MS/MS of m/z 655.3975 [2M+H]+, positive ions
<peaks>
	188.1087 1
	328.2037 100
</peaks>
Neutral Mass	327.1947
Formula	C19H25N3O2
Rdbe	9
Groups	urea; benzene ring; piperidine
Smiles	Cc1noc(C(C)C)c1NC(=O)N1CCCCC1c1ccccc1
Instrument	Bruker timsTOF Pro 2
Collision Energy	20 eV
Ccs	252.4
